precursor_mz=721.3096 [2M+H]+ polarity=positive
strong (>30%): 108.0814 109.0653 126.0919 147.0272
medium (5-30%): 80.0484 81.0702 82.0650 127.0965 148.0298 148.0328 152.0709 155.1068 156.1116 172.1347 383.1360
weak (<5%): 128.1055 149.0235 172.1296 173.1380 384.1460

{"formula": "C19H24N2O3S", "fragments": "172.1347 C9H18NO2+; 147.0272 C9H7S+; 126.0919 C7H12NO+; 109.0653 C7H9O+; 108.0814 C7H10N+; 82.0650 C5H8N+; 81.0702 C6H9+; 80.0484 C5H6N+", "smiles": "CCOC1CC(NC(=O)NCc2csc3ccccc23)C12CCCO2", "instrument": "Bruker timsTOF Pro 2", "collision_energy": "60 eV", "ccs": "269.4"}
